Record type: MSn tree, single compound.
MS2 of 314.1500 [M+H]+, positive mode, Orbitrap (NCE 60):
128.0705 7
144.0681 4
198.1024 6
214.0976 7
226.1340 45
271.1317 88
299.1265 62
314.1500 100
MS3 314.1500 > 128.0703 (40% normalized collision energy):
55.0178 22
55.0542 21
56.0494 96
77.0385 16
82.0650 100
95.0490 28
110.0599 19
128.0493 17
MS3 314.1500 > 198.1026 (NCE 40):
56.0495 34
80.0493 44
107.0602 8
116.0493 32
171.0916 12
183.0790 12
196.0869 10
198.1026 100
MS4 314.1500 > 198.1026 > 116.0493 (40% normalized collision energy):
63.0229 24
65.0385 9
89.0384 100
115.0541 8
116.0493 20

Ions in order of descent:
C17H20N3O3+ -(C11H10N2O)-> C6H10NO2+
C17H20N3O3+ -(C5H8O3)-> C12H12N3+
FORMULA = C17H19N3O3
SMILES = O=C(O)C1CCCN(c2cc(-c3ccc(OC)cc3)ncn2)C1
